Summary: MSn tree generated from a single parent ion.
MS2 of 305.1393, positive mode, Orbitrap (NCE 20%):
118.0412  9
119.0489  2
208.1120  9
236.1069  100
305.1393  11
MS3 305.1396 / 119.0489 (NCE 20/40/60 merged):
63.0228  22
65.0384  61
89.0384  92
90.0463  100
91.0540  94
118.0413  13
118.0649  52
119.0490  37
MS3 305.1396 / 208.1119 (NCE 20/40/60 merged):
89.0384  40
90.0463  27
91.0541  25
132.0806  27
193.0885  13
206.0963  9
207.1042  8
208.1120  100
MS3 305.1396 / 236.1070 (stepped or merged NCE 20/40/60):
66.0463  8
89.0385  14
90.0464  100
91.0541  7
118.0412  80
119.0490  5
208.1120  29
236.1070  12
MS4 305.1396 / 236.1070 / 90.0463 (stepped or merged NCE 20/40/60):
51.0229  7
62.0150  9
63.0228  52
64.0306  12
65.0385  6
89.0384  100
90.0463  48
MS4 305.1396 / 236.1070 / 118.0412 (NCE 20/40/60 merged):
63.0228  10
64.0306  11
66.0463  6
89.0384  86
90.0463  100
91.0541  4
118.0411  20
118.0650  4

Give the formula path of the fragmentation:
C18H17N4O+, minus C10H10N4 gives C8H7O+
C18H17N4O+, minus C3H3N3O gives C15H14N+
C18H17N4O+, minus C2H3N3 gives C16H14NO+, minus C9H8NO gives C7H6+
C18H17N4O+, minus C2H3N3 gives C16H14NO+, minus C8H8N gives C8H6O+
1. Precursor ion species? [M+H]+
2. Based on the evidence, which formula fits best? C18H16N4O
3. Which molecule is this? 1-{4-[(1H-1,2,4-TRIAZOL-1-YL)METHYL]BENZOYL}-2,3-DIHYDRO-1H-INDOLE
4. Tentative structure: O=C(c1ccc(Cn2cncn2)cc1)N1CCc2ccccc21
